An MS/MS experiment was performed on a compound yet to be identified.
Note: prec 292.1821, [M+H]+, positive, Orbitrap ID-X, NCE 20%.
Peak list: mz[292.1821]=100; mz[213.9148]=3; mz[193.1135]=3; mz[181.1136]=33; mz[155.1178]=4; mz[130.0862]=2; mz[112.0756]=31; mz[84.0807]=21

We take [M+H]+, so the intact neutral weighs 292.1821 - 1.0073 = 291.1748 Da.
Searched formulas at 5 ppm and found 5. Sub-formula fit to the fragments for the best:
C16H22FN3O +0.5 ppm, 95%
C13H23F2N3O2 -3.5 ppm, 60%
C19H21N3 +4.4 ppm, 21%
The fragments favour C16H22FN3O (+0.5 ppm; RDBE 7).
Candidate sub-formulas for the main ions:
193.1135 C11H14FN2+, loss of C5H9NO
181.1136 C10H14FN2+, loss of C6H9NO
155.1178 C8H15N2O+, loss of C8H8FN
112.0756 C6H10NO+, loss of C10H13FN2
84.0807 C5H10N+, loss of C11H13FN2O
Rough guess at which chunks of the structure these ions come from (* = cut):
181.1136 *N1CCN(c2ccccc2F)CC1
112.0756 *C(=O)C1(C)CCNC1
84.0807 *C1(C)CCNC1
The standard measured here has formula C16H22FN3O and structure CC1(C(=O)N2CCN(c3ccccc3F)CC2)CCNC1.
Isomeric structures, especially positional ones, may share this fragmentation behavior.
